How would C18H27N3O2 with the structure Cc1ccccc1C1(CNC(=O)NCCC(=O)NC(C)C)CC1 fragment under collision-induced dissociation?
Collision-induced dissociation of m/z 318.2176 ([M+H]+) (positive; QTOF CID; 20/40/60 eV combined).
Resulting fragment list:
72.045 4 C3H6NO+
91.055 6 C7H7+
98.024 3 C4H4NO2+
102.092 3 C5H12NO+
105.071 6 C8H9+
113.108 4 C6H13N2+
114.092 18 C6H12NO+
115.053 17 C9H7+
117.071 25 C9H9+
130.078 3 C10H10+
131.119 100 C6H15N2O+
145.102 19 C11H13+
157.098 25 C7H13N2O2+
162.128 11 C11H16N+
259.144 9 C15H19N2O2+
318.216 3 C18H28N3O2+
Collision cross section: 177.6
